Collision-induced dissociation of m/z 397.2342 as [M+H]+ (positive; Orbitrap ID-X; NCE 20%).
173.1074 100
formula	C21H28N6O2
smiles	CC(C)c1nc(CNC2CCN(c3cc(=O)n(C)c(=O)n3C)C2)c2ccccn12
